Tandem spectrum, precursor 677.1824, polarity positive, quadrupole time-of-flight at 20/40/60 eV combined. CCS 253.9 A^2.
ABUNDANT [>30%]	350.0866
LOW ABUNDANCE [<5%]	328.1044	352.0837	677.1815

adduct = [2M+Na]+
formula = C15H21NO3S2
rdbe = 6
